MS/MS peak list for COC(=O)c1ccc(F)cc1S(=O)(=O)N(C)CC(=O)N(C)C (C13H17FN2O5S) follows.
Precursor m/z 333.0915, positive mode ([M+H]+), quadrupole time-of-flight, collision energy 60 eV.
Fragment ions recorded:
75.023 151
95.030 904
97.046 123
110.017 999
123.025 337
138.012 318
153.035 419
186.987 198
Ion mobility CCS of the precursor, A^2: 166.5
